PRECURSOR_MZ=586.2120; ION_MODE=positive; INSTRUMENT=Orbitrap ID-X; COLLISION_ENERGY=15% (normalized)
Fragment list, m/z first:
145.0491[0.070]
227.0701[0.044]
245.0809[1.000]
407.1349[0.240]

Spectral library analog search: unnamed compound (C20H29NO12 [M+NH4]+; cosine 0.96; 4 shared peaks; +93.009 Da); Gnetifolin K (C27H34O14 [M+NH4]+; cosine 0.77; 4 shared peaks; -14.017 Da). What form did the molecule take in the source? [M+NH4]+. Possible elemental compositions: C26H32O14 (-1.8 ppm), C24H31ClF5N4O2P (-2.0 ppm), C27H36O9S2 (-3.3 ppm), C23H39Cl2N4O4PS (-4.4 ppm); 340 CHNOPSFCl formulas within 5 ppm. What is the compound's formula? C26H32O14. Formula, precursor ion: C26H36NO14+. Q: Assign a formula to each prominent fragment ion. 407.1349 C20H23O9+; 245.0809 C14H13O4+; 227.0701 C14H11O3+; 145.0491 C6H9O4+. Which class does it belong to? Stilbene glycosides. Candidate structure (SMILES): OCC1OC(Oc2cc(O)cc(C=Cc3ccc(OC4OC(CO)C(O)C(O)C4O)cc3O)c2)C(O)C(O)C1O. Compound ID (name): Mulberroside A.
